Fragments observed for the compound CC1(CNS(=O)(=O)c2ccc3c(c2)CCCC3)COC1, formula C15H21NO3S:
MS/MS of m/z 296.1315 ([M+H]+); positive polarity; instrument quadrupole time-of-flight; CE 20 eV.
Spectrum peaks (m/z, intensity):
large: 195.048 [C10H11O2S+]
medium: 131.087 [C10H11+]	212.075 [C10H14NO2S+]	224.075 [C11H14NO2S+]	296.133 [C15H22NO3S+]
small: 266.122 [C14H20NO2S+]	278.122 [C15H20NO2S+]
